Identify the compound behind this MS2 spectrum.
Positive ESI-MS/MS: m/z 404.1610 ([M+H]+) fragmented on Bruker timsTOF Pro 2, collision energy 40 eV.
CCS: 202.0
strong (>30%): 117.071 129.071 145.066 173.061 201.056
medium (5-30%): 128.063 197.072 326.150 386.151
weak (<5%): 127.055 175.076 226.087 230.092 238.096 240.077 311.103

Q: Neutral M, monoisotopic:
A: 403.1532
Q: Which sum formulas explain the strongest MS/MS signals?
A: 386.151 C23H20N3O3+, 201.056 C12H9O3+, 173.061 C11H9O2+, 145.066 C10H9O+, 129.071 C10H9+, 128.063 C10H8+, 127.055 C10H7+, 117.071 C9H9+
Q: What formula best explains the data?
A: C23H21N3O4
Q: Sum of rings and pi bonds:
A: 15
Q: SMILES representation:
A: Cc1cc(C)c2oc(C(=O)Nc3c(C)n(C)n(-c4ccccc4)c3=O)cc(=O)c2c1
